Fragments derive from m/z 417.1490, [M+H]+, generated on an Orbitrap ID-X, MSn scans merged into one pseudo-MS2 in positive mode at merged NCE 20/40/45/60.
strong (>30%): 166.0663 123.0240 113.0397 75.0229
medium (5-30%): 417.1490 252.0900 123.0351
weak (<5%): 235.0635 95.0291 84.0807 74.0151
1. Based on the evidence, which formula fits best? C21H22ClFN4O2
2. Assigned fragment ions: 252.0900 C12H15ClN3O+; 166.0663 C9H9FNO+; 123.0240 C7H4FO+; 95.0291 C6H4F+; 84.0807 C5H10N+; 75.0229 C6H3+
3. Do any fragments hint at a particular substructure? 84.0807 = tetrahydropyridinium (piperidine type)
4. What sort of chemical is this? Benzenoids > Benzene and substituted derivatives > Benzoic acids and derivatives
5. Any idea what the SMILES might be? O=C(NCCN1CCC(n2c(=O)[nH]c3cc(Cl)ccc32)CC1)c1ccc(F)cc1
6. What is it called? Halopemide
